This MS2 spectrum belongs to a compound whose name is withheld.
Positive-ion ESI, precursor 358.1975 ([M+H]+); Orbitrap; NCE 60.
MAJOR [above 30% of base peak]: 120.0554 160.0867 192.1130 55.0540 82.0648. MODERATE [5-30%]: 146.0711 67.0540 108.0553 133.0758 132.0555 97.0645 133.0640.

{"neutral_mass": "357.1913", "precursor_ion": "C17H24N7O2+", "fragments": "192.1130 C10H14N3O+; 160.0867 C9H10N3+; 120.0554 C6H6N3+", "formula": "C17H23N7O2", "rdbe": "10", "groups": "amide; methoxy; pyrrolidine; pyrimidine", "smiles": "COC1CC(CNC(=O)c2cn(CC3CC3)nn2)N(c2ccncn2)C1"}
